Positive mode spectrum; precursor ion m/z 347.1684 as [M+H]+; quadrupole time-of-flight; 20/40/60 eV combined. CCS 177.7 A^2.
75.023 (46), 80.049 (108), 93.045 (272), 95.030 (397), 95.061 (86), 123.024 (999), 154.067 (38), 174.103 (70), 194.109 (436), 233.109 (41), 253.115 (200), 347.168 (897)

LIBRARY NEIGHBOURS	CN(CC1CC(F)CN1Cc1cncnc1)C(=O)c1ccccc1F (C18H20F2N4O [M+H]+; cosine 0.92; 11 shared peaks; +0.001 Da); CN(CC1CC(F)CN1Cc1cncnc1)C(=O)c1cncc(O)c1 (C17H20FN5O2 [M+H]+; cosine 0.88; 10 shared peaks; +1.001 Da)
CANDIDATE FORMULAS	C18H20F2N4O (+1.8 ppm), C18H23FN4S (-4.7 ppm), C16H28ClN2O2P (+9.9 ppm); 58 CHNOPSFCl formulas within 10 ppm
FORMULA	C18H20F2N4O
FRAGMENTS	253.115 C13H15F2N2O+, 194.109 C10H13FN3+, 123.024 C7H4FO+, 95.030 C6H4F+, 93.045 C5H5N2+
RDBE	10
GROUPS	amide, tertiary amine, benzene ring, pyrrolidine, pyrimidine, aryl fluoride
SMILES	CN(CC1CC(F)CN1Cc1cncnc1)C(=O)c1ccc(F)cc1
NAME	4-fluoro-N-{[(2S,4S)-4-fluoro-1-[(pyrimidin-5-yl)methyl]pyrrolidin-2-yl]methyl}-N-methylbenzamide
